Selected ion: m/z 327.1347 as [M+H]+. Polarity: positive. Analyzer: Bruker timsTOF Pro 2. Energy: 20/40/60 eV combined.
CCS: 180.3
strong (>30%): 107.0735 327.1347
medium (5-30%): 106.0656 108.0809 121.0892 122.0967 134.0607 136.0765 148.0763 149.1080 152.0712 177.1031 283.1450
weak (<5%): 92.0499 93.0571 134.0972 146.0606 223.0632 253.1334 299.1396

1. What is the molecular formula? C18H18N2O4
2. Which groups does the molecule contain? carboxylic acid; amide; benzene ring; pyridine
3. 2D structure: Cc1cc(C(=O)N2CCOc3ccccc3C2C(=O)O)cc(C)n1
